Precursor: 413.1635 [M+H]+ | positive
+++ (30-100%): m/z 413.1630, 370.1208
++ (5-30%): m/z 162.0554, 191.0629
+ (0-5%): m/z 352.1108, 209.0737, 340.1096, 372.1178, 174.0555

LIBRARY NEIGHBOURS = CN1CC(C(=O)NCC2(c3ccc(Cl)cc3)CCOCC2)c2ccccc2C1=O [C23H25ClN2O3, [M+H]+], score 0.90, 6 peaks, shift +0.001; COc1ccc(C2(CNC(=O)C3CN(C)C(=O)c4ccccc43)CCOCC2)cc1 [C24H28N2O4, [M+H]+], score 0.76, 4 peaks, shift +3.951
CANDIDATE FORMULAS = C23H25ClN2O3 (+2.1 ppm), C19H29ClF3O2P (+4.0 ppm), C18H25FN4O4S (-4.4 ppm); 157 CHNOPSFCl formulas within 10 ppm
FORMULA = C23H25ClN2O3
PRECURSOR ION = C23H26ClN2O3+
FRAGMENTS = 370.1208 C21H21ClNO3+; 191.0629 C12H12Cl+; 162.0554 C9H8NO2+
SMILES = CN1CC(C(=O)NCC2(c3cccc(Cl)c3)CCOCC2)c2ccccc2C1=O
NAME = N-{[4-(3-chlorophenyl)oxan-4-yl]methyl}-2-methyl-1-oxo-1,2,3,4-tetrahydroisoquinoline-4-carboxamide
INSTRUMENT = Bruker timsTOF Pro 2
COLLISION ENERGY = 20 eV
CCS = 188.9
